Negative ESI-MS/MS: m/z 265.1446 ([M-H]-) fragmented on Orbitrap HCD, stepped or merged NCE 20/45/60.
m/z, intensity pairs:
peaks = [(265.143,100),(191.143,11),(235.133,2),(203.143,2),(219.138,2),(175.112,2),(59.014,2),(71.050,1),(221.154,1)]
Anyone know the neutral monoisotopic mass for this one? 266.1518
Label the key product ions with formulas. 191.143 C13H19O-
Formula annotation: C15H22O4
Class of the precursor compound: Diterpenoids
Q: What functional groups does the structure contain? carboxylic acid, ketone, alcohol
Inferred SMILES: CC1C(=O)CC2C3CCC(C(=O)O)C12CC3(C)CO
